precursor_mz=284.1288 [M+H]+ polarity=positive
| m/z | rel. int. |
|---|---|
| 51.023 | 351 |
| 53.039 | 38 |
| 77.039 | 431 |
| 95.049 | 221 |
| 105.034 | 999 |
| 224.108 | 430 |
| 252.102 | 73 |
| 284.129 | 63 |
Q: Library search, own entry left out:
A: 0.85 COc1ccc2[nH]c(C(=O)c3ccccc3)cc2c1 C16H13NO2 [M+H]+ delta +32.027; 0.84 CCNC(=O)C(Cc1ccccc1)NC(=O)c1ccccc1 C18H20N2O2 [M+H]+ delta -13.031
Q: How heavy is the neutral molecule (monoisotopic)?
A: 283.1208
Q: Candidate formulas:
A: C14H18FNO4 (-1.6 ppm), C17H17NO3 (+2.4 ppm), C7H18FN7O2S (-4.1 ppm); 12 CHNOPSFCl formulas within 5 ppm
Q: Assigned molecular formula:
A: C17H17NO3
Q: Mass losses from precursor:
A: CH4O (methanol) to 252.102
Q: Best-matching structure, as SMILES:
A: COC(=O)C(Cc1ccccc1)NC(=O)c1ccccc1
Q: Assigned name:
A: N-Benzoyl-L-Phenylalanine Methyl Ester
Q: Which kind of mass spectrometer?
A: Orbitrap ID-X, MSn scans merged into one pseudo-MS2
Q: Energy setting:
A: NCE 15/20/40/60 merged
